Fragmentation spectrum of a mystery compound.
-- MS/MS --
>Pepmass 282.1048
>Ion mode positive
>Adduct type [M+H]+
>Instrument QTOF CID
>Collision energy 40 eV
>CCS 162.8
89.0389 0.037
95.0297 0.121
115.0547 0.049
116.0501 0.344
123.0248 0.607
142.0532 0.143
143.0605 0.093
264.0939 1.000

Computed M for [M+H]+: 282.1048 - 1.0073 = 281.0975
25 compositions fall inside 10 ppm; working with C16H12FN3O (+3.9 ppm; RDBE 12).
Top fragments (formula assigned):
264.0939 C16H11FN3+, loss of water (H2O)
143.0605 C9H7N2+, loss of C7H6FNO
123.0248 C7H4FO+, loss of C9H9N3
95.0297 C6H4F+, loss of C10H9N3O
89.0389 C7H5+, loss of C9H8FN3O
Bond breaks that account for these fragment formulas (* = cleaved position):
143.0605 *c1ccn(-c2ccccc2)n1
123.0248 *C(=O)c1ccccc1F
95.0297 *c1ccccc1F
Identified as O=C(Nc1ccn(-c2ccccc2)n1)c1ccccc1F (molecular formula C16H12FN3O).
